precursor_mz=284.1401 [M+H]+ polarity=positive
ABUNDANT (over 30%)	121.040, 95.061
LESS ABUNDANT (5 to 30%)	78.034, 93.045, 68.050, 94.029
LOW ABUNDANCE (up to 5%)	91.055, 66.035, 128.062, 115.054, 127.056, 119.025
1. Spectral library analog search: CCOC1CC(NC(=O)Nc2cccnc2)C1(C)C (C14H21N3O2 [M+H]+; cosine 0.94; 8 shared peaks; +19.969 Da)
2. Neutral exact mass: 283.1321
3. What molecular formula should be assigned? C16H17N3O2
4. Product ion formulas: 121.040 C6H5N2O+, 95.061 C5H7N2+, 94.029 C5H4NO+, 93.045 C5H5N2+, 91.055 C7H7+, 78.034 C5H4N+, 68.050 C4H6N+
5. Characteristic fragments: 91.055 = benzyl/tropylium
6. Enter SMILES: O=C(Nc1cccnc1)NC1CCOC1c1ccccc1
7. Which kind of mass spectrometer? Bruker timsTOF Pro 2
8. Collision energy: 60 eV
9. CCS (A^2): 167.0
